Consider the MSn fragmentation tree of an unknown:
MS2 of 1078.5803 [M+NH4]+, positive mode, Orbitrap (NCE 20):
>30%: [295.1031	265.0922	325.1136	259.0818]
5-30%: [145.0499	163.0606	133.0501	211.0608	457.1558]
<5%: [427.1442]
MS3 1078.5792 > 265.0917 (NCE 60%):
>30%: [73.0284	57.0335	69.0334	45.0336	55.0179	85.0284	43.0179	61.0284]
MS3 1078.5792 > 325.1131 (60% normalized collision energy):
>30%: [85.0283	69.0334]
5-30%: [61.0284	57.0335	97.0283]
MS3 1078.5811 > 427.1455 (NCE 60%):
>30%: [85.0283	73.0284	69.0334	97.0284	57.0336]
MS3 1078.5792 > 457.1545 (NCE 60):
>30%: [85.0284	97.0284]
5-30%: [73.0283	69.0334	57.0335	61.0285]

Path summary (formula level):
C52H88NO22+ -(C42H71NO14)-> C10H17O8+
C52H88NO22+ -(C40H67NO12)-> C12H21O10+
1. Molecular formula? C52H84O22
2. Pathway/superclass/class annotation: Terpenoids; Triterpenoids; Oleanane triterpenoids
3. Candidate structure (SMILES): CC1(C)CCC2(C(=O)O)C(O)CC3(C)C(=CCC4C5(C)CCC(OC6OC(COC7OCC(O)C(O)C7OC7OCC(O)C(O)C7O)C(O)C(O)C6OC6OC(CO)C(O)C(O)C6O)C(C)(C)C5CCC43C)C2C1
4. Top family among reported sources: Fabaceae
